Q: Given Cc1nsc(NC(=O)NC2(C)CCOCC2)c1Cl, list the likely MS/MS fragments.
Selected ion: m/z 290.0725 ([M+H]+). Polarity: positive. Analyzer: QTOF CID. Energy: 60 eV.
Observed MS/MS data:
m/z = 78.0113,86.0065,107.9677,113.0175,114.0252,121.9831,148.9941,174.9735
Relative intensity = 580,93,186,35,201,504,999,63
annotation = -,-,-,C4H5N2S+,C4H6N2S+,-,C4H6ClN2S+,C5H4ClN2OS+
